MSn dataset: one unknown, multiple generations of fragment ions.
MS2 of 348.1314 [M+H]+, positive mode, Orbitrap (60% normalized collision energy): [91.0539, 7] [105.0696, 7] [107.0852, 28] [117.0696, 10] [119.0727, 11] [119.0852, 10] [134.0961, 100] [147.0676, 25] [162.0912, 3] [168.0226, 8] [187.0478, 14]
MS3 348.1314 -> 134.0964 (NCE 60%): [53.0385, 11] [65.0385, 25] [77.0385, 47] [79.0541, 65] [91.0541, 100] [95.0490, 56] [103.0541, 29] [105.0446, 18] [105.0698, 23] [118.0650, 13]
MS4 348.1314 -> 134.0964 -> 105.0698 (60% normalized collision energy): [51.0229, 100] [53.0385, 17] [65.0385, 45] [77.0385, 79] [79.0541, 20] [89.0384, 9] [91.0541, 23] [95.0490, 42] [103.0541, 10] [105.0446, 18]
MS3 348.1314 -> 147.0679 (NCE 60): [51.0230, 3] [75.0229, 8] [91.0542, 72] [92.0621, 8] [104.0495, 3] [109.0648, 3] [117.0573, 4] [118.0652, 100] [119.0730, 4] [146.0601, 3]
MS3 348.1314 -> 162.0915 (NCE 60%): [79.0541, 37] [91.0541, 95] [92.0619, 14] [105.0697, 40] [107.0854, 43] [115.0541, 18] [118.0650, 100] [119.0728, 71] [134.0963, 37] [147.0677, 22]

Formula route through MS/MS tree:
C18H17F3N3O+ -(C9H5F3N2O)-> C9H12N+ -(CH3N)-> C8H9+
C18H17F3N3O+ -(C9H8F3N2)-> C9H9NO+
C18H17F3N3O+ -(C8H5F3N2)-> C10H12NO+
Formula: C18H16F3N3O
Smiles: Cc1cc(C)cc(NC(=O)Cn2c(C(F)(F)F)nc3ccccc32)c1
